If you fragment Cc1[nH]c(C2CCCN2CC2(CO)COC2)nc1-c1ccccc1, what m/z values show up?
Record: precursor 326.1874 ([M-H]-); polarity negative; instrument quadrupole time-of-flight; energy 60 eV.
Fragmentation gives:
M/Z | Abund | label
----- | ----- | -----
197.1087 | 1.00 | C13H13N2-
183.0929 | 0.65 | C12H11N2-
196.1009 | 0.49 | C13H12N2-
182.0725 | 0.46 | C11H8N3-
171.0933 | 0.39 | C11H11N2-
170.0838 | 0.18 | C11H10N2-
157.0771 | 0.16 | C10H9N2-
181.0775 | 0.14 | C12H9N2-
CCS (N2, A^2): 184.6
